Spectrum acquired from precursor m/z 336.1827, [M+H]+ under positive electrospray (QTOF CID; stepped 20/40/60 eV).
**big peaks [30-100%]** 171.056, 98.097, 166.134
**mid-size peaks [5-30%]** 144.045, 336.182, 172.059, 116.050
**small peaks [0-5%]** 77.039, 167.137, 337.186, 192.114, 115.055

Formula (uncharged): C19H21N5O. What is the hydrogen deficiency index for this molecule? 12. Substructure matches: amide; benzene ring; piperidine; pyrazole. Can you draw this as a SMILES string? O=C(c1c[nH]nc1-c1ccccc1)N1CCC(Cn2cccn2)CC1. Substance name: 1-(3-phenyl-1H-pyrazole-4-carbonyl)-4-[(1H-pyrazol-1-yl)methyl]piperidine.
